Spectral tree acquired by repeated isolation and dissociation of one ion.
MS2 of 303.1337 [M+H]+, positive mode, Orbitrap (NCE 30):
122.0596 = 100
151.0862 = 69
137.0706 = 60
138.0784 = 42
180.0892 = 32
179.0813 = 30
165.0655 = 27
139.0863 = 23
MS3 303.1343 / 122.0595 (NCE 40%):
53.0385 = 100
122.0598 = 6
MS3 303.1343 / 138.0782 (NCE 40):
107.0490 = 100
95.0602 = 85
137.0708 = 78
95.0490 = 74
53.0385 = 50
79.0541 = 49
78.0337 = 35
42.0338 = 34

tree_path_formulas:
C16H19N2O4+, minus C9H11NO3 gives C7H8NO+
C16H19N2O4+, minus C9H9O3 gives C7H10N2O+
formula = C16H18N2O4
smiles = COc1ccc(OCC(=O)NN=C(C)c2ccc(C)o2)cc1
